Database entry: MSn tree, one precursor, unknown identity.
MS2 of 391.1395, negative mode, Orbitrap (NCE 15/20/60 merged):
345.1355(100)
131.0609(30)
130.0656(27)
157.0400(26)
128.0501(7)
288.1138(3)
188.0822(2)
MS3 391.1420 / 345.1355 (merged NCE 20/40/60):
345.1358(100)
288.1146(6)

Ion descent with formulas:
C21H19N4O4-, minus CH2O2 gives C20H17N4O2-
The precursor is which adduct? [M+HCOO]-. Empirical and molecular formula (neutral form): C20H18N4O2. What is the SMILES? C(C(=O)Nc1ccc2[nH]c(C(=O)NC)cc2c1)c1c[nH]c2ccccc12.
